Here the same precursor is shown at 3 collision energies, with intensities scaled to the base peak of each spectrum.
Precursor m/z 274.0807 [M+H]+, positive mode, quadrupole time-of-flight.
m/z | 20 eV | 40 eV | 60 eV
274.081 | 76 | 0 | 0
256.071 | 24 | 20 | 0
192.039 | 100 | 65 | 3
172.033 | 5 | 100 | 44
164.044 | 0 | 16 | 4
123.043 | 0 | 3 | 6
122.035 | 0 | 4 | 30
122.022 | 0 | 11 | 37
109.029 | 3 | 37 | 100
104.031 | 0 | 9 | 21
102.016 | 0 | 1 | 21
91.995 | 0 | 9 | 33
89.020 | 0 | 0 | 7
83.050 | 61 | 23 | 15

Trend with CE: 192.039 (C6H5F3N3O+) dominant early, 109.029 (C6H5O2+) dominant late.
Q: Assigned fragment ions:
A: 256.071 C11H9F3N3O+; 192.039 C6H5F3N3O+; 164.044 C5H5F3N3+; 122.035 C5H4N3O+; 109.029 C6H5O2+; 83.050 C5H7O+
Q: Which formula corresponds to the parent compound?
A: C11H10F3N3O2
Q: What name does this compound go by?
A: 2-methyl-N-[1-methyl-5-(trifluoromethyl)-1H-pyrazol-3-yl]furan-3-carboxamide
Q: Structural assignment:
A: c1(C(F)(F)F)cc(NC(=O)c2ccoc2C)nn1C
